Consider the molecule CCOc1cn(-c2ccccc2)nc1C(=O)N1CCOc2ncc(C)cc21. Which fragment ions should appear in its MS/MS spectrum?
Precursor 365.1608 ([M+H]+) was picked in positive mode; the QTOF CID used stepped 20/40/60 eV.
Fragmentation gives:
77.0390   17 C6H5+; 104.0500   26 C7H6N+; 160.0776   7; 187.0507   50 C10H7N2O2+; 187.0872   13 C11H11N2O+; 197.0713   39 C12H9N2O+; 215.0818   77 C12H11N2O2+; 365.1615   100 C20H21N4O3+
